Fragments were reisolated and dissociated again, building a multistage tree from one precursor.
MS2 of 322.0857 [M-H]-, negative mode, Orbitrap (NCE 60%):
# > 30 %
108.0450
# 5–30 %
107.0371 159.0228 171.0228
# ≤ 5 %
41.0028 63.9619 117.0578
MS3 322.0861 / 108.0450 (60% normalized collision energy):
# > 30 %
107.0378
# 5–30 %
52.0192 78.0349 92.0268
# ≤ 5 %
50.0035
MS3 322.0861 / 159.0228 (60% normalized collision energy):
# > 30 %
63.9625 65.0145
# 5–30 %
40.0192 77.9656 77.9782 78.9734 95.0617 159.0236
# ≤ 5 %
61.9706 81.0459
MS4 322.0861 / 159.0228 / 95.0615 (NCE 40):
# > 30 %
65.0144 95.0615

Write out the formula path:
C14H16N3O4S-, minus C8H10N2O3S gives C6H6NO-
C14H16N3O4S-, minus C9H9NO2 gives C5H7N2O2S-, minus O2S gives C5H7N2-
{"formula": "C14H17N3O4S", "smiles": "CC1=NS(=O)(=O)NC(C)=C1CCC(=O)Nc1ccc(O)cc1"}
